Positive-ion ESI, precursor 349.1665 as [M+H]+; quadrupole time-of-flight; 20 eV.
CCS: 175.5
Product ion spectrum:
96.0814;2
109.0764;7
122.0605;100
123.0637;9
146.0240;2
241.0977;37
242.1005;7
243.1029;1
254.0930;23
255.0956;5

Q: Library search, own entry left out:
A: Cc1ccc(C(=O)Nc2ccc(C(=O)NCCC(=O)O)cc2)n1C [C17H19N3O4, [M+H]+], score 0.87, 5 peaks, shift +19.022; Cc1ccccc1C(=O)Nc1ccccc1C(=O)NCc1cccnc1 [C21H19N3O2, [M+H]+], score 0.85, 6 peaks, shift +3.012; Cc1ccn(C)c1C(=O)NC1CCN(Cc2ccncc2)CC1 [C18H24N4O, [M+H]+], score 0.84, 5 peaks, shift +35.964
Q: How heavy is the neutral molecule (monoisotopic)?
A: 348.1586
Q: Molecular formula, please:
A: C20H20N4O2
Q: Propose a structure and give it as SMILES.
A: Cc1ccc(C(=O)Nc2ccccc2C(=O)NCc2cccnc2)n1C
